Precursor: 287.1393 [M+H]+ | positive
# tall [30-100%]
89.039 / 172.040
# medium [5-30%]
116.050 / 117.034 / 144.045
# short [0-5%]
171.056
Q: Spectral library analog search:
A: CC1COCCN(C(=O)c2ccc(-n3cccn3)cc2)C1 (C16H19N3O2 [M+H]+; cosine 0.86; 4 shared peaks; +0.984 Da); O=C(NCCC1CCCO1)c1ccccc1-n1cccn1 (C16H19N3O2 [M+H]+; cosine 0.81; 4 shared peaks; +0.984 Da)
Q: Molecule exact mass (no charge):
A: 286.1317
Q: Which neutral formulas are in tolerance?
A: C16H18N2O3 (+1.0 ppm), C7H23N6O2PS (-7.2 ppm), C11H24FO5P (-8.8 ppm); 31 CHNOPSFCl formulas within 10 ppm
Q: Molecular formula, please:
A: C16H18N2O3
Q: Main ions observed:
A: 172.040 C10H6NO2+; 144.045 C9H6NO+; 116.050 C8H6N+; 89.039 C7H5+
Q: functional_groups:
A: amide, benzene ring, morpholine
Q: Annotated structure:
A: CC1COCC(C)N1C(=O)c1ccc(-c2cnco2)cc1
Q: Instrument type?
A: Bruker timsTOF Pro 2
Q: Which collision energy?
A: 40 eV
Q: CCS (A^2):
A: 168.0
